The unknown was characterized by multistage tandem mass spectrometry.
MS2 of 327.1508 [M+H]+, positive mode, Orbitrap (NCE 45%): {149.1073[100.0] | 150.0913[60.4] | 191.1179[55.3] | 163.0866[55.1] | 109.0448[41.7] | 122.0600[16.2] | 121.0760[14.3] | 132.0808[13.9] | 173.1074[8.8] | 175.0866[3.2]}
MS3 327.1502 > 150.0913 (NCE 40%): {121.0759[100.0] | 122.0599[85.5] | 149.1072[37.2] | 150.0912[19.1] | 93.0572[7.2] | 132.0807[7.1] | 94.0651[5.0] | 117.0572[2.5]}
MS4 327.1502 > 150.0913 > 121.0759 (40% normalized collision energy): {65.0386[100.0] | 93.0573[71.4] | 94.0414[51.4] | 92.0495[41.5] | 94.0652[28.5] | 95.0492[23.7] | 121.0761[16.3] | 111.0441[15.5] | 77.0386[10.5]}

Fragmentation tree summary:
C19H20FN2O2+ -(C10H8FNO)-> C9H12NO+
{"formula": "C19H19FN2O2", "smiles": "CC(=O)Nc1cccc2c1CCCN2C(=O)Cc1cccc(F)c1"}
